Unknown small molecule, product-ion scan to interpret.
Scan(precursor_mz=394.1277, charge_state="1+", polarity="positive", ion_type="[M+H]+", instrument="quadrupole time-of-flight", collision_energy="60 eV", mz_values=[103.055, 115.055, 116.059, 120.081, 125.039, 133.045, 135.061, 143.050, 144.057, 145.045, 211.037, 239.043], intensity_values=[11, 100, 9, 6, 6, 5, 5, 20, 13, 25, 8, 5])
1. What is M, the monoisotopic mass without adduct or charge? 393.1188
2. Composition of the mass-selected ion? C20H19F3NO4+
3. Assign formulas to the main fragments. 211.037 C11H6F3O+, 145.045 C7H7F2O+, 144.057 C10H8O+, 143.050 C10H7O+, 125.039 C7H6FO+
4. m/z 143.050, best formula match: C10H7O+
5. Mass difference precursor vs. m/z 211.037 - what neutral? C9H13NO3
6. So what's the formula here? C20H18F3NO4
7. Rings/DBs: 11
8. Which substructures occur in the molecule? carboxylic acid; amide; benzene ring; trifluoromethyl
9. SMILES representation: O=C(O)C(CNC(=O)C1CC1c1ccccc1OC(F)(F)F)c1ccccc1
10. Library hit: 2-phenyl-3-({2-[2-(trifluoromethoxy)phenyl]cyclopropyl}formamido)propanoic acid
